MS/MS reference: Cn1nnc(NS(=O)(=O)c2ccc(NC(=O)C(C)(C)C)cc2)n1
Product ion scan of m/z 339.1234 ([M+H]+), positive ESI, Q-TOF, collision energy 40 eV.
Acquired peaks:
**>30%** 120.0447	176.1072	177.1150
**5-30%** 92.0500	93.0341	93.0576	107.0497	108.0447	134.0971	140.0172	161.0834	240.0695
**<5%** 65.0397	100.0624	119.0605	224.0745
Ion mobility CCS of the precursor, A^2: 188.2
